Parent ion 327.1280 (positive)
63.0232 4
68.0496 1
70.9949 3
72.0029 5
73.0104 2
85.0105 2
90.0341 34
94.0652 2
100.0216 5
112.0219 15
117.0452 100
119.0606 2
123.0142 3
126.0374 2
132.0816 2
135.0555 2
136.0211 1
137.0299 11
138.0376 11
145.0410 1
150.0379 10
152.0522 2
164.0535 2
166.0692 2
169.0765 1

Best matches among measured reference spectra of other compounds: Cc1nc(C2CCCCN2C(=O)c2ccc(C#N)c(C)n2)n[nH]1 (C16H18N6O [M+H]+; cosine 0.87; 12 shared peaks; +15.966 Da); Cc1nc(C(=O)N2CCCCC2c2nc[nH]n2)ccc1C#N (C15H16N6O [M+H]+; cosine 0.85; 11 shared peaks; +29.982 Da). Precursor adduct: [M+H]+. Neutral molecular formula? C17H18N4OS. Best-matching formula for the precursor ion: C17H19N4OS+. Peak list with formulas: 117.0452 C7H5N2+; 112.0219 C5H6NS+; 90.0341 C6H4N+. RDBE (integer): 11. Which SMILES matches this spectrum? Cc1csc(C2CCCCN2C(=O)c2ccc(C#N)c(C)n2)n1. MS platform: Bruker timsTOF Pro 2. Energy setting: 60 eV. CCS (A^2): 178.2.
